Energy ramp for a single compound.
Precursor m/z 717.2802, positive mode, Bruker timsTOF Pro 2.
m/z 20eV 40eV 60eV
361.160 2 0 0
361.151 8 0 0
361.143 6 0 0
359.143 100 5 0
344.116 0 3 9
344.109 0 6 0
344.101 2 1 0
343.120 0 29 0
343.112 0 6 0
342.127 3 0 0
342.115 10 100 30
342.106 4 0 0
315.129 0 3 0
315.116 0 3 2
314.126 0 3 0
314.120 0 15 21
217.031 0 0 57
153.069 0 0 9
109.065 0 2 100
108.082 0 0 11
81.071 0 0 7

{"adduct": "[2M+H]+", "fragments": "109.065 C7H9O+; 108.082 C7H10N+", "formula": "C19H22N2O3S", "smiles": "C1CCC(NS(=O)(=O)c2ccc(-c3ccccc3)cc2)C(C(N)=O)C1"}
